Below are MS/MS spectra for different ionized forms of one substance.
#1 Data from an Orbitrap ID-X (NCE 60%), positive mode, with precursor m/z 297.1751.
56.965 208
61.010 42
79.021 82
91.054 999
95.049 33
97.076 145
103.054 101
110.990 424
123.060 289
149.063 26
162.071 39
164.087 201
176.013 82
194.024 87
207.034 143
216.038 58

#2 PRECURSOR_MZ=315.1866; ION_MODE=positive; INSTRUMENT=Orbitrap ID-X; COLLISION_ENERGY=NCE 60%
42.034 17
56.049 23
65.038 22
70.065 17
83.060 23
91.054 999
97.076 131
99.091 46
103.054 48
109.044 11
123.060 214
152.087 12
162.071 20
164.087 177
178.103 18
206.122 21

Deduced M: 314.1784 from 297.1751 as [M+H-H2O]+; 314.1793 from 315.1866 as [M+H]+.
- Candidate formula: C19H23FN2O
- Top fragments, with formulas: from the [M+H-H2O]+ precursor, 164.087 C10H11FN+, 123.060 C8H8F+, 103.054 C8H7+, 97.076 C5H9N2+, 91.054 C7H7+
- Structural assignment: OC(CN1CCN(Cc2ccccc2)CC1)c1ccc(F)cc1
